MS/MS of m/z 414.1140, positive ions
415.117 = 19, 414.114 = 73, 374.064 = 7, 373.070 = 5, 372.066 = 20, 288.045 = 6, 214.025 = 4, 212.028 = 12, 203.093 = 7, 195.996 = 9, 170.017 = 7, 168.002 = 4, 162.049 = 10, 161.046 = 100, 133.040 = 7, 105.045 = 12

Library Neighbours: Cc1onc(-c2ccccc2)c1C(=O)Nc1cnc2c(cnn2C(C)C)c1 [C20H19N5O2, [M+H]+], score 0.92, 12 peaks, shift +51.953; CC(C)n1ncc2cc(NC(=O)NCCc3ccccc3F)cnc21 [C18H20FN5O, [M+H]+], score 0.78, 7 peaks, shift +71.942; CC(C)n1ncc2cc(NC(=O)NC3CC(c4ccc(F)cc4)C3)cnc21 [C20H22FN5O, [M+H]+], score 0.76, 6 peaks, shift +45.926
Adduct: [M+H]+
Candidate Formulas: C16H25ClFNO6S (-1.9 ppm), C20H17ClFN5O2 (+3.0 ppm), C23H13F2N5O (-5.1 ppm), C13H22ClF2N7S2 (+7.9 ppm); 191 CHNOPSFCl formulas within 10 ppm
Formula: C20H17ClFN5O2
Fragments: 372.066 C17H12ClFN5O2+; 212.028 C10H8ClFNO+; 195.996 C9H4ClFNO+
Groups: amide, benzene ring, pyridine, pyrazole, aryl fluoride, aryl chloride
Smiles: c1(-c2noc(C)c2C(=O)Nc2cnc3c(cnn3C(C)C)c2)c(F)cccc1Cl
Instrument: Bruker timsTOF Pro 2
Collision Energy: 20/40/60 eV combined
Ccs: 199.1
